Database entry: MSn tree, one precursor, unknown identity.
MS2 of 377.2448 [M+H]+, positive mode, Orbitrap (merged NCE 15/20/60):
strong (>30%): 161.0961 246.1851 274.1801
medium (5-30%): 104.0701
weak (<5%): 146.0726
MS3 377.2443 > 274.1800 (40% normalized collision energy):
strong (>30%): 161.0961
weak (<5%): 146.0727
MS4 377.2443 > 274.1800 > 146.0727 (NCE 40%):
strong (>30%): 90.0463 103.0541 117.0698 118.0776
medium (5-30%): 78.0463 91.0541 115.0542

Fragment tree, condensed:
C21H33N2O4+ -(C4H9NO2)-> C17H24NO2+ -(C7H14NO)-> C10H10O+
formula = C21H32N2O4
smiles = COC(=O)CCNC(=O)C(CC(C)C)NC(=O)c1ccc(C(C)(C)C)cc1
